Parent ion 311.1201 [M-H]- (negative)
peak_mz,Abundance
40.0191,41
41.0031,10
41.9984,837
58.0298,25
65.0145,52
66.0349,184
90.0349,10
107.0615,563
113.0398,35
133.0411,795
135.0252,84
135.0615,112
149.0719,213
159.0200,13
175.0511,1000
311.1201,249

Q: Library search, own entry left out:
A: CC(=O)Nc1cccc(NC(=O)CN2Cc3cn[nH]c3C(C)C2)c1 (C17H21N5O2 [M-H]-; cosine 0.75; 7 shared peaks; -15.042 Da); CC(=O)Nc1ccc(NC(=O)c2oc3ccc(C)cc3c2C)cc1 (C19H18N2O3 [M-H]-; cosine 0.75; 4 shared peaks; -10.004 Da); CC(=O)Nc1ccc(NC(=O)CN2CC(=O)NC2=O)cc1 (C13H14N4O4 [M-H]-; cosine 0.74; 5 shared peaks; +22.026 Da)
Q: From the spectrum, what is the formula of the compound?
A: C18H17FN2O2
Q: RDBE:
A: 11
Q: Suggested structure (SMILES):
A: CC(=O)Nc1cccc(NC(=O)C2(c3ccc(F)cc3)CC2)c1
Q: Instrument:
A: Orbitrap ID-X, MSn scans merged into one pseudo-MS2
Q: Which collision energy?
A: stepped or merged NCE 20/40/45/60
